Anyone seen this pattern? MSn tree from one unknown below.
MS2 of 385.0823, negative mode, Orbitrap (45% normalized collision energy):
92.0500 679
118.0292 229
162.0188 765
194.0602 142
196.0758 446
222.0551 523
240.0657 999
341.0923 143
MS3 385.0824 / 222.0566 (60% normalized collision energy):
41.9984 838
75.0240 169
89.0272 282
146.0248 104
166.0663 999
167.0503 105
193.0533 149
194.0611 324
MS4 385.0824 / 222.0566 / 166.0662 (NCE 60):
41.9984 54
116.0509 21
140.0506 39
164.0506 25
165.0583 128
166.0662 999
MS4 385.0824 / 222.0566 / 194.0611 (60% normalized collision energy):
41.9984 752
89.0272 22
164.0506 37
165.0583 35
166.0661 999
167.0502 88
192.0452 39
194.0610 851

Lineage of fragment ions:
C22H13N2O5-, minus C8H5NO3 gives C14H8NO2-, minus C2O2 gives C12H8N-
C22H13N2O5-, minus C8H5NO3 gives C14H8NO2-, minus CO gives C13H8NO-
- In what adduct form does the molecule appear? [M-H]-
- Write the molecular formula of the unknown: C22H14N2O5
- Annotation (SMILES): O=C(O)c1cccc(NC(=O)c2ccc3c(c2)C(=O)N(c2ccccc2)C3=O)c1
